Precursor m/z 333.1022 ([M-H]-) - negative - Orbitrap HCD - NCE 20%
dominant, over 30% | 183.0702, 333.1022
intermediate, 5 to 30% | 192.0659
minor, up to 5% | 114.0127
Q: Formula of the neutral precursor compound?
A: C15H18N4O3S
Q: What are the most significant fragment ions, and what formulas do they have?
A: 192.0659 C10H10NO3-, 183.0702 C7H11N4S-
Q: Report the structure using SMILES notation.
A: C(=O)(c1ccc(OC)cc1O)N1CCN(c2nnc(C)s2)CC1
